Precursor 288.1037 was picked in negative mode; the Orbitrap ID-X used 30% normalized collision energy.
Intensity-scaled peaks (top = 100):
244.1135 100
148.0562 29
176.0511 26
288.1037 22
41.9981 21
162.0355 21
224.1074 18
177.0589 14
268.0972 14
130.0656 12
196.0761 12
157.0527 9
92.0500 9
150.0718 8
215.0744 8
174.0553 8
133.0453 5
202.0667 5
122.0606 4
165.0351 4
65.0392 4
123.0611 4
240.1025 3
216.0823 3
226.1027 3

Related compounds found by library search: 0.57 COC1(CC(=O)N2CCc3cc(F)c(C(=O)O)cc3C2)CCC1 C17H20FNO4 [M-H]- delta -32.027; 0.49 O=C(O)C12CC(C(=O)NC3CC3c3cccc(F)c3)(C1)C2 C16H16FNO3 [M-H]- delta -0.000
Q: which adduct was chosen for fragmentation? [M-H]-
Candidate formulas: C8H20FN3O5S (+0.7 ppm), C14H18F3NS (-0.8 ppm), C16H16FNO3 (-1.5 ppm), C11H19F4NOS (-4.7 ppm); 17 CHNOPSFCl formulas within 5 ppm
Write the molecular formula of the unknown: C16H16FNO3
Which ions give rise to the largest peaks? 244.1135 C15H15FNO-; 148.0562 C9H7FN-; 41.9981 CNO-
Which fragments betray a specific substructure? 41.9981 = cyanate
Suggested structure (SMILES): O=C(O)c1ccc(F)c2c1CN(C(=O)C1CC=CC1)CC2
